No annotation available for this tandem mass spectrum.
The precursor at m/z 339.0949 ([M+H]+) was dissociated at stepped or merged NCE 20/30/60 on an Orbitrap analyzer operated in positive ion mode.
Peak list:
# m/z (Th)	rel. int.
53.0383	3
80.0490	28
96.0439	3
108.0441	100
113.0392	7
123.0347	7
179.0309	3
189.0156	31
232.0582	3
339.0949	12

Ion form [M+H]+; neutral M computed as 339.0949 - 1.0073 = 338.0876.
Accurate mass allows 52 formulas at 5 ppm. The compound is C16H13F3N2O3 (-0.6 ppm, 10 rings plus double bonds).
Going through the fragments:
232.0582 C10H9F3NO2+, loss of C6H5NO
189.0156 C8H4F3O2+, loss of C8H10N2O
108.0441 C6H6NO+, loss of C10H8F3NO2
96.0439 C5H6NO+, loss of C11H8F3NO2
80.0490 C5H6N+, loss of C11H8F3NO3
Here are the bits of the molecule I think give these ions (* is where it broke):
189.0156 *C(=O)c1ccc(OC(F)(F)F)cc1
96.0439 *Oc1ncccc1*
80.0490 *c1cccnc1*
Confirmed: c1ccc2c(n1)OCCN(C(=O)c1ccc(OC(F)(F)F)cc1)C2 (C16H13F3N2O3).
